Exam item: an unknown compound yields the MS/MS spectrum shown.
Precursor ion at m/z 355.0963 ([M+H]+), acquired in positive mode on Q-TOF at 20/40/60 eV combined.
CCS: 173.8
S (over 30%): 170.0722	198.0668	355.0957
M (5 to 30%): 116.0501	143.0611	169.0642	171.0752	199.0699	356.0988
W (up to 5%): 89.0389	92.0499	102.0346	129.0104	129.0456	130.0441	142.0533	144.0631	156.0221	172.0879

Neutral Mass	354.0884
Precursor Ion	C18H16ClN4O2+
Fragments	198.0668 C11H8N3O+; 116.0501 C8H6N+; 102.0346 C7H4N+; 92.0499 C6H6N+
Formula	C18H15ClN4O2
Smiles	c1c(NC(=O)c2cccc(Nc3cnccn3)c2)ccc(Cl)c1OC
